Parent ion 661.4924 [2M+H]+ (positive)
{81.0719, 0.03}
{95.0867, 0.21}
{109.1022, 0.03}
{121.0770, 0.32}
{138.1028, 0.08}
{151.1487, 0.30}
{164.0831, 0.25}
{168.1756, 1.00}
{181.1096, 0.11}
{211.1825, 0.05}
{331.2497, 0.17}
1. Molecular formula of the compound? C19H30N4O
2. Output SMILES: C1CC2(CCCCC2)CCC1NC(=O)NC1CCc2cn[nH]c2C1
3. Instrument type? Bruker timsTOF Pro 2
4. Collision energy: 60 eV
5. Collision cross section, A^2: 275.3
